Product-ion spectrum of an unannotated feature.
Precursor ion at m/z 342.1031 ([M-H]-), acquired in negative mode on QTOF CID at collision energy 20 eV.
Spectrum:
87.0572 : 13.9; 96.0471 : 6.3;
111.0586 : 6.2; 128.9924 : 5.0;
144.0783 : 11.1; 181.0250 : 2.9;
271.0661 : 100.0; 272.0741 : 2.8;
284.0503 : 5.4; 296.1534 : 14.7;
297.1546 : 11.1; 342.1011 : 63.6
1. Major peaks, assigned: 271.0661 C12H13ClFN2O2-; 144.0783 C5H10N3O2-; 87.0572 C3H7N2O-
2. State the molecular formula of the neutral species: C15H19ClFN3O3
3. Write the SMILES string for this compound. CCNC(=O)NC(=O)CNC1CCOC1c1ccc(Cl)c(F)c1
